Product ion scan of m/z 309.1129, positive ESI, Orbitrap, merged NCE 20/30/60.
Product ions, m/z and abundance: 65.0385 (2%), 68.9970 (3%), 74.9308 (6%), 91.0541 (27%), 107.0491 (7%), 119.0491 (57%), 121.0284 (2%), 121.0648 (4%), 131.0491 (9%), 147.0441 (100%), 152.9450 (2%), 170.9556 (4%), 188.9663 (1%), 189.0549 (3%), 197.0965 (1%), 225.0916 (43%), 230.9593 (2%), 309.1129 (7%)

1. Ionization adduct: [M+H]+
2. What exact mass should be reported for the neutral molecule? 308.1049
3. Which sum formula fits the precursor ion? C19H17O4+
4. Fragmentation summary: 189.0549 C11H9O3+; 147.0441 C9H7O2+; 131.0491 C9H7O+; 121.0648 C8H9O+; 119.0491 C8H7O+; 107.0491 C7H7O+; 91.0541 C7H7+
5. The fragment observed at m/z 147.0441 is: C9H7O2+
6. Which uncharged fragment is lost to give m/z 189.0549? C8H8O
7. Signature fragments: 147.0441 = coumaroyl acylium, 91.0541 = benzyl/tropylium
8. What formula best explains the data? C19H16O4
9. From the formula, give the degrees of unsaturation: 12
10. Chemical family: Linear diarylheptanoids
11. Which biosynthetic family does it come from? Shikimates and Phenylpropanoids; Diarylheptanoids; Linear diarylheptanoids
12. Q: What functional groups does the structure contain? ketone, phenol, benzene ring
13. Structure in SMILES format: O=C(C=Cc1ccc(O)cc1)CC(=O)C=Cc1ccc(O)cc1
14. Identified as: Bisdemethoxycurcumin
15. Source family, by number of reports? Zingiberaceae
